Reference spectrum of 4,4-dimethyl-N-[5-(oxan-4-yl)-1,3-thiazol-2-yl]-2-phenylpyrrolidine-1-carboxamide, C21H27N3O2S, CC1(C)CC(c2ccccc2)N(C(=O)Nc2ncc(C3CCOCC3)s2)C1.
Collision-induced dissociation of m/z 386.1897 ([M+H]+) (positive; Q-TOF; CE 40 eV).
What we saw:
91.0548: 50 C7H7+; 117.0704: 52 C9H9+; 159.1173: 35 C12H15+; 174.1281: 12 C12H16N+; 176.1441: 9 C12H18N+; 185.0746: 100 C8H13N2OS+; 202.1232: 23 C13H16NO+; 211.0541: 38
CCS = 199.0
